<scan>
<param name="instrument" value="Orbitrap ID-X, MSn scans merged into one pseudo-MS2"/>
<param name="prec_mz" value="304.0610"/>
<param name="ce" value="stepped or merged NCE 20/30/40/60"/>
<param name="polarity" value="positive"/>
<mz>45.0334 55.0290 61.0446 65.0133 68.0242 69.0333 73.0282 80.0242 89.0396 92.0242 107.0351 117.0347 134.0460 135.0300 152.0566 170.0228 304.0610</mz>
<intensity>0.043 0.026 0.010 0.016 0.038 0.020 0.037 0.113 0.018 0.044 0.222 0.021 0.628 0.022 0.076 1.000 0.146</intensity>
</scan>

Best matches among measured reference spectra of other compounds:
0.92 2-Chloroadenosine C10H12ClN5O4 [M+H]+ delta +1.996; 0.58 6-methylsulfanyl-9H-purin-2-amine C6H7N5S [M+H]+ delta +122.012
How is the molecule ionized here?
[M+H]+
Candidate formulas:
C10H11ClFN5O3 (+0.9 ppm), C13H12F3NO2S (-1.2 ppm), C8H10FN7O3S (-4.2 ppm), C8H15F2N3O3S2 (+4.7 ppm); 27 CHNOPSFCl formulas within 5 ppm
Identify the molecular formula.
C10H11ClFN5O3
Precursor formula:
C10H12ClFN5O3+
The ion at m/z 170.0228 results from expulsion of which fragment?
C5H7FO3
Output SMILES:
Nc1nc(Cl)nc2c1ncn2C1OC(CO)C(O)C1F
Best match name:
Clofarabine
